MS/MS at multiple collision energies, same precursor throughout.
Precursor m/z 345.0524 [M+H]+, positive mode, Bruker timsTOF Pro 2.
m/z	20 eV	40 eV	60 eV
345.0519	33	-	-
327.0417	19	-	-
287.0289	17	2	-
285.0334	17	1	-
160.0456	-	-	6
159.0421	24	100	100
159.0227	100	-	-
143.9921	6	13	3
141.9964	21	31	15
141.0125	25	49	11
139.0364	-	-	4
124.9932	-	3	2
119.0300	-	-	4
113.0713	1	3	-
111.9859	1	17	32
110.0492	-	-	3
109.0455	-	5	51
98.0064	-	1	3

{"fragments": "327.0417 C14H10F3N2O2S+, 287.0289 C14H8FN2O2S+, 285.0334 C14H9N2O3S+, 159.0421 C8H6F3+", "formula": "C14H11F3N2O3S", "smiles": "O=C(Cc1ccccc1C(F)(F)F)NCc1nc(C(=O)O)cs1"}
